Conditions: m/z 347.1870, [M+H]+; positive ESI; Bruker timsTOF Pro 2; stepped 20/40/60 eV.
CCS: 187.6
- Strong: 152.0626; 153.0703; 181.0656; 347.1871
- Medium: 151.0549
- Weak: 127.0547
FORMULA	C21H22N4O
SMILES	Cn1ccnc1N1CCN(C(=O)c2ccc(-c3ccccc3)cc2)CC1
